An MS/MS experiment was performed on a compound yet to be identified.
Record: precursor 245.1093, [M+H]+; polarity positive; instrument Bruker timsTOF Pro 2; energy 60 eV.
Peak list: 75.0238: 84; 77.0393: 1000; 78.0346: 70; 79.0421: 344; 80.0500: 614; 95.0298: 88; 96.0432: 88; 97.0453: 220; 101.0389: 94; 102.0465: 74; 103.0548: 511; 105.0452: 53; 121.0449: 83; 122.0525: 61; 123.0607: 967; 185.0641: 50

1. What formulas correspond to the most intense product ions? 123.0607 C8H8F+, 121.0449 C8H6F+, 103.0548 C8H7+, 101.0389 C8H5+, 97.0453 C6H6F+, 95.0298 C6H4F+, 80.0500 C5H6N+, 79.0421 C5H5N+
2. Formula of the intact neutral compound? C14H13FN2O
3. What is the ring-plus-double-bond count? 9
4. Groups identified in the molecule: amide; benzene ring; pyridine; aryl fluoride
5. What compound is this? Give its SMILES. Cc1cc(CNC(=O)c2ccncc2)ccc1F
